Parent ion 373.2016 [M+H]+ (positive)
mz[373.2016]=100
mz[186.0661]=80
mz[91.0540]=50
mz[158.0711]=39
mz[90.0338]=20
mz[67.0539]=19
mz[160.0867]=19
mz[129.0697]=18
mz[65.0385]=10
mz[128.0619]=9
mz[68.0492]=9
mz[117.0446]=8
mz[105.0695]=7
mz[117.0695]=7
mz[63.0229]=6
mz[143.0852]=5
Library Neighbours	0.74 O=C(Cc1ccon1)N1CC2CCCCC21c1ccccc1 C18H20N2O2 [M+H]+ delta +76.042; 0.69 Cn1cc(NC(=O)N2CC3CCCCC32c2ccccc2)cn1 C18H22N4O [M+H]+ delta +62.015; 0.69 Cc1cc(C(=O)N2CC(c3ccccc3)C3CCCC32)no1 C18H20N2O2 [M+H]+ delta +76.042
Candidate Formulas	C17H31F3O3S (-0.7 ppm), C19H29FO6 (-1.3 ppm), C23H24N4O (-1.8 ppm), C14H32N2O7S (+3.5 ppm); 30 CHNOPSFCl formulas within 5 ppm
Formula	C23H24N4O
Diagnostic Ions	91.0540 = benzyl/tropylium
Smiles	Cc1nc(-c2ccc(C(=O)N3C4CCC3CC(c3ccccc3)C4)cc2)n[nH]1
Instrument	Orbitrap ID-X, MSn scans merged into one pseudo-MS2
Collision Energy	merged NCE 20/40/45/60
